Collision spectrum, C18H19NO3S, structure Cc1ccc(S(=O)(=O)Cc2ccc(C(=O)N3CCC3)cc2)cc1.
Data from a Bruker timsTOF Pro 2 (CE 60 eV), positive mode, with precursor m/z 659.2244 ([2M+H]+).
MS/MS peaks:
{"MZ": [118.0416, 146.0967, 174.0920, 175.0996, 228.0439, 273.0586, 330.1166], "abundance": [8, 8, 19, 100, 2, 2, 22]}
CCS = 254.8
